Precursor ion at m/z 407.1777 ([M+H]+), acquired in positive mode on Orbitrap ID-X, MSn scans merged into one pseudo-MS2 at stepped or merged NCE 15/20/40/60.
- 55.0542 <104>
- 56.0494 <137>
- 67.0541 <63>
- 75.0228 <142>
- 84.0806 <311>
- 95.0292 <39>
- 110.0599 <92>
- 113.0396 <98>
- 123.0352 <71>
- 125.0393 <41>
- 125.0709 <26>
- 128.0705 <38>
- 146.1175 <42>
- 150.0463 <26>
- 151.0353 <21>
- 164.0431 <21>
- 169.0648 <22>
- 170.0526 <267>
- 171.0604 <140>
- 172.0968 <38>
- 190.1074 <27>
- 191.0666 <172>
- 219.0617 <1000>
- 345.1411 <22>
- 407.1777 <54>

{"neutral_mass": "406.1704", "formula": "C21H24F2N2O4", "fragments": "219.0617 C13H9F2O+, 191.0666 C12H9F2+, 171.0604 C12H8F+, 170.0526 C12H7F+, 84.0806 C5H10N+, 75.0228 C6H3+, 56.0494 C3H6N+, 55.0542 C4H7+", "smiles": "O=C(NCc1ccc(Oc2ccccc2F)c(F)c1)N1CCC(OCCO)CC1"}
